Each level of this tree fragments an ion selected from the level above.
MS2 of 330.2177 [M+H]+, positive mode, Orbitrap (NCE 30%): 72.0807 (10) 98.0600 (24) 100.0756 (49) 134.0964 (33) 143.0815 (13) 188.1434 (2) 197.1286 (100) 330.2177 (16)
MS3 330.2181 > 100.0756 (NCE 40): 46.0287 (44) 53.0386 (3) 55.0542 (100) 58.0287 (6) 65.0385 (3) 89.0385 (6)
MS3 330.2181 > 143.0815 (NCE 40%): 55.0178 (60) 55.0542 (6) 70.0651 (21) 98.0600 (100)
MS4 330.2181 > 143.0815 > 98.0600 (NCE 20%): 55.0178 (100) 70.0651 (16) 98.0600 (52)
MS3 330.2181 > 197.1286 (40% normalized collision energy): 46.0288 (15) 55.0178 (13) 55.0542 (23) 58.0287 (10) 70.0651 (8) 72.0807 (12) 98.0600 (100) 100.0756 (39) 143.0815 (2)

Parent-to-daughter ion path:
C19H28N3O2+ -(C14H18N2O)-> C5H10NO+
C19H28N3O2+ -(C13H17N)-> C6H11N2O2+ -(CH3NO)-> C5H8NO+
C19H28N3O2+ -(C9H11N)-> C10H17N2O2+
1. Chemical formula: C19H27N3O2
2. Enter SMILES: N1C(=O)CCCC1C(=O)NCC(CC)N1CCc2ccccc2C1
